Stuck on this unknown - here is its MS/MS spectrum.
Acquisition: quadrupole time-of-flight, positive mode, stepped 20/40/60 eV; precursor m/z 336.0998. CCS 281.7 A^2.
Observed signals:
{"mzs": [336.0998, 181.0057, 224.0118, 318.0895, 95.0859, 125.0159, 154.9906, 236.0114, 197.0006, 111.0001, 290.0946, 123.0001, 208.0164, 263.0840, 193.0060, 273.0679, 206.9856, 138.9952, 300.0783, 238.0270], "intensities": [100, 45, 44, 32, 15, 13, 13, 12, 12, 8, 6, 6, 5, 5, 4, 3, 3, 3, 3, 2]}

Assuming [M+H]+, subtracting the adduct gives 336.0998 - 1.0073 = 335.0925 Da for the neutral.
79 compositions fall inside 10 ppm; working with C17H18ClNO4 (+0.3 ppm; RDBE 9).
Reading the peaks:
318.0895 C17H17ClNO3+, loss of water (H2O)
290.0946 C16H17ClNO2+, loss of CH2O2
236.0114 C11H7ClNO3+, loss of C6H12O
224.0118 C10H7ClNO3+, loss of C7H12O
181.0057 C9H6ClO2+, loss of C8H13NO2
125.0159 C7H6Cl+, loss of C10H13NO4; chlorobenzyl
95.0859 C7H11+, loss of C10H8ClNO4
Best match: O=C(NCC1(O)CCCCC1)c1cc(=O)c2cc(Cl)ccc2o1 [C17H18ClNO4]
